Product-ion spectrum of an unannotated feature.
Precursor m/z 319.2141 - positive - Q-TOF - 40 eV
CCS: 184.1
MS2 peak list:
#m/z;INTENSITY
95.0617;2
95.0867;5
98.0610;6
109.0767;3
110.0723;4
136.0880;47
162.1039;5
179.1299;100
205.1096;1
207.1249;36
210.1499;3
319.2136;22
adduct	[M+H]+
neutral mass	318.2056
precursor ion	C17H27N4O2+
fragments	207.1249 C10H15N4O+; 179.1299 C9H15N4+; 136.0880 C7H10N3+
formula	C17H26N4O2
smiles	C(O)(C(=O)N1CCN(c2ccnc(C)n2)CC1)C1CCCCC1
